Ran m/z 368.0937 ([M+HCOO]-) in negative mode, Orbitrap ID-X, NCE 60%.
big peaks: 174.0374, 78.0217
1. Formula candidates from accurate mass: C17H16F3NS (-0.2 ppm), C15H13N7S (+0.6 ppm), C9H20F3N3O2S2 (+1.8 ppm), C10H20ClF2NO6 (+2.4 ppm), C22H13NO2 (+2.7 ppm); 32 CHNOPSFCl formulas within 5 ppm
2. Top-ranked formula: C15H13N7S
3. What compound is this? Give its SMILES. c1ccc(-c2csc(CCNc3ccc4nnnn4n3)n2)cc1
4. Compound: N-[2-(4-phenyl-1,3-thiazol-2-yl)ethyl]tetraazolo[1,5-b]pyridazin-6-amine
